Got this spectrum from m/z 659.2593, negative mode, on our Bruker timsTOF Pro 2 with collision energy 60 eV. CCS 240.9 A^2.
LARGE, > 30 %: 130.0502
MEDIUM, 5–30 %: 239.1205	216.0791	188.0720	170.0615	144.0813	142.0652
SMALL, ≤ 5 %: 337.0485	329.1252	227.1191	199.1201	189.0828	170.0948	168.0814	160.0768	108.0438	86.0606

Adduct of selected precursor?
[2M-H]-
MONOISOTOPIC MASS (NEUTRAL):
330.1328
Assigned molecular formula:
C16H18N4O4
Fragment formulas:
130.0502 C5H8NO3-; 86.0606 C4H8NO-
Double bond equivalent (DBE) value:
10
Output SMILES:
c1cccc(-n2nnc(CC(=O)N3CCOCC3C(=O)O)c2C)c1
Compound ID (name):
4-[2-(5-methyl-1-phenyl-1H-1,2,3-triazol-4-yl)acetyl]morpholine-3-carboxylic acid
